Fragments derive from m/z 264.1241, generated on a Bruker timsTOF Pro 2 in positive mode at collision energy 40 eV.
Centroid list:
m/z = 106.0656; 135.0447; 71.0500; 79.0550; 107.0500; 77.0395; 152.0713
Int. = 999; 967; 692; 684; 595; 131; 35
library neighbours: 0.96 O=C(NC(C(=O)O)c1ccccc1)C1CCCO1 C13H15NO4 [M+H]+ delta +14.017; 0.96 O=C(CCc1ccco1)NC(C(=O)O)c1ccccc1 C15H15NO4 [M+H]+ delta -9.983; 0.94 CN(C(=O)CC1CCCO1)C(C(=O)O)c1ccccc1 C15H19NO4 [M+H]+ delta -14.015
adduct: [M+H]+
neutral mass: 263.1158
formula: C14H17NO4
fragments: 152.0713 C8H10NO2+; 135.0447 C8H7O2+; 107.0500 C7H7O+; 106.0656 C7H8N+; 79.0550 C6H7+; 77.0395 C6H5+; 71.0500 C4H7O+
smiles: O=C(CC1CCCO1)NC(C(=O)O)c1ccccc1
